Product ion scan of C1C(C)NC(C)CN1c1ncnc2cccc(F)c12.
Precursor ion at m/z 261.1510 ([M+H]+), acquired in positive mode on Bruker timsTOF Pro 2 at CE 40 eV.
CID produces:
204.094:100 177.083:34 147.036:28 149.052:24 164.063:21 163.057:14 184.087:12 176.063:9
CCS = 156.5
